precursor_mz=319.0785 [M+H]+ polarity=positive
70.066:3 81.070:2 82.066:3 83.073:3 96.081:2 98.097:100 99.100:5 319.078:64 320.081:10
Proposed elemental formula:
C12H18N2O4S2
Major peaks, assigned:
98.097 C6H12N+; 82.066 C5H8N+; 70.066 C4H8N+
Report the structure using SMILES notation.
C(=O)(OC)c1ccc(S(=O)(=O)NC2CCCNC2C)s1
Which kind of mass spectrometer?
Bruker timsTOF Pro 2
Energy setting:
20/40/60 eV combined
CCS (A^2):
172.6
